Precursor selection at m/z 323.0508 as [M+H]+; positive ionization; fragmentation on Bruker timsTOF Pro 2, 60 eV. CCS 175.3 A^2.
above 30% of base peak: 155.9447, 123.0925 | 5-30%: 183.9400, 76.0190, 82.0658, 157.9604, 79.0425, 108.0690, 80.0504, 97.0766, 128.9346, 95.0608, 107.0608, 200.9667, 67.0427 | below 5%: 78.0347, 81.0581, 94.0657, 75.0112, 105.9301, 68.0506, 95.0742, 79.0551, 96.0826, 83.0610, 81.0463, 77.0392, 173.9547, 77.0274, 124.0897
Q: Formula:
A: C13H15BrN4O
Q: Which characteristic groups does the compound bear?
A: amide, pyridine, pyrazole, aryl bromide
Q: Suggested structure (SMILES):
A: Cc1c(C(C)NC(=O)c2cncc(Br)c2)cnn1C
